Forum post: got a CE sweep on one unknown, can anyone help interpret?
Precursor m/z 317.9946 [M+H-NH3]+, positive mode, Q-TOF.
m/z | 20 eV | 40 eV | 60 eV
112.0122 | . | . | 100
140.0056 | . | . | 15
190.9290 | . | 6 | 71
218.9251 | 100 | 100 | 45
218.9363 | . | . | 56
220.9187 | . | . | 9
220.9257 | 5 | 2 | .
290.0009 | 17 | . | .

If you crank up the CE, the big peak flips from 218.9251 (C7H2BrF2O+) to 112.0122 (C6H2F2+).
Annotate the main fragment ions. 290.0009 C11H11BrF2NO+, 218.9251 C7H2BrF2O+, 190.9290 C6H2BrF2+, 112.0122 C6H2F2+
Identify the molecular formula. C12H13BrF2N2O2
Which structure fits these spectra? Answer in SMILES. CC(C)(CNC(=O)c1cc(F)c(F)cc1Br)C(N)=O
